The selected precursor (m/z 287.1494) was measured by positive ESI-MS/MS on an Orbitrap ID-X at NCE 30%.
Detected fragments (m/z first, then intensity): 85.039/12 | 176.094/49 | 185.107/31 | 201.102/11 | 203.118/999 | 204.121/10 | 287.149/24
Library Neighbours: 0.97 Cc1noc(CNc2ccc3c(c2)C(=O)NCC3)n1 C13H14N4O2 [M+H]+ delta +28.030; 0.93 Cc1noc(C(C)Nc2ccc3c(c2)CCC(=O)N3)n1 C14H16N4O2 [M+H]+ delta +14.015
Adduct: [M+H]+
Candidate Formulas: C12H22ClF3N2 (-0.8 ppm), C12H24F2O3S (+2.5 ppm), C15H18N4O2 (-3.0 ppm), C9H23ClN4O4 (+4.7 ppm); 12 CHNOPSFCl formulas within 5 ppm
Formula: C15H18N4O2
Smiles: Cc1noc(C(C)Nc2ccc3c(c2)CCCC(=O)N3)n1
